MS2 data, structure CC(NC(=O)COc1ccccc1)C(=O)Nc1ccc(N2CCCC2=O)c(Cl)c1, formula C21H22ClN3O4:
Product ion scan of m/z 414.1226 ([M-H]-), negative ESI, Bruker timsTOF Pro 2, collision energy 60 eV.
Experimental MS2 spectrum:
strong (>30%): 173.072 93.035
medium (5-30%): 280.087 244.110 209.048 92.051
weak (<5%): 216.116 145.076
Ion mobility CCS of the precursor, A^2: 205.8
